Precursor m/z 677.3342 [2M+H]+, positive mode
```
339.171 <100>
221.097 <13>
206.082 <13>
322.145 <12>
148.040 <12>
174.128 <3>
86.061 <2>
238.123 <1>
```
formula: C20H22N2O3
smiles: Cc1ccccc1C1CN(C(=O)c2ccc(C(N)=O)cc2)C(C)CO1
instrument: Bruker timsTOF Pro 2
collision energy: 40 eV
ccs: 250.9
